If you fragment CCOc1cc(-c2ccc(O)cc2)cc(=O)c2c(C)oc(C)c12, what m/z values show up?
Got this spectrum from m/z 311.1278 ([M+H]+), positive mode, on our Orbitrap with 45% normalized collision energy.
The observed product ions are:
43.0177 13% "C2H3O+"
119.0488 16%
123.0436 30%
161.0593 21% "C10H9O2+"
237.0906 14% "C16H13O2+"
241.0856 13% "C15H13O3+"
255.1011 73% "C16H15O3+"
283.0963 100% "C17H15O4+"
